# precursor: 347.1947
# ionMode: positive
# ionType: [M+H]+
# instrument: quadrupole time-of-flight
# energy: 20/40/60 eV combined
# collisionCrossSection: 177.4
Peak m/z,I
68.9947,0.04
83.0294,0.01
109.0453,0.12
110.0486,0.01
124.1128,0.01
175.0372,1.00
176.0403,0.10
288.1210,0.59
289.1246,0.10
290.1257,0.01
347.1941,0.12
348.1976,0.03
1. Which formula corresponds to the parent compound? C17H25F3N2O2
2. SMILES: CC(C)NC1(CO)CCN(Cc2ccc(OC(F)(F)F)cc2)CC1
3. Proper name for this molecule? {4-[(propan-2-yl)amino]-1-{[4-(trifluoromethoxy)phenyl]methyl}piperidin-4-yl}methanol
